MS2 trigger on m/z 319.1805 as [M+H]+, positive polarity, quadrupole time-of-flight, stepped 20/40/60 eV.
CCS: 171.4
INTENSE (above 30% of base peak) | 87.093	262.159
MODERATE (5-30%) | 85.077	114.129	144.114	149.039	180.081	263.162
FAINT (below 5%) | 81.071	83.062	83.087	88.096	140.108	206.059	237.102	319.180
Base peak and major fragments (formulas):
262.159 C11H24N3O2S+, 144.114 C6H14N3O+, 114.129 C7H16N+, 87.093 C4H11N2+, 85.077 C4H9N2+
The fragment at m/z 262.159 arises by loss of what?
C2H3NO
What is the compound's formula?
C13H26N4O3S
SMILES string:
CNC(=O)N1CCN(S(=O)(=O)N(C)C2CCCCC2)CC1
